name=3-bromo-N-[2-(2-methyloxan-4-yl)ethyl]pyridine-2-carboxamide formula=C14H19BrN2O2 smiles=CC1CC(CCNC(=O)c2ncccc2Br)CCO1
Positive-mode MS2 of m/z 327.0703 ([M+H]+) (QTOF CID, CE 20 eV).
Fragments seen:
327.0707 999
200.9663 863
212.9662 818
109.1022 334
183.9395 260
309.0616 72
155.9447 45
Ion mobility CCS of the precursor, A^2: 168.8
